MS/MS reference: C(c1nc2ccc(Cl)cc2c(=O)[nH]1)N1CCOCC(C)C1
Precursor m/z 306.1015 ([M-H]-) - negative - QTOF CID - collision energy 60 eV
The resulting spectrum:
30-100% | 192.009
5-30% | 156.032 191.001 [C9H4ClN2O-] 218.013 [C10H5ClN3O-]
0-5% | 148.990 [C7H2ClN2-] 150.006 157.040 [C9H5N2O-] 197.061
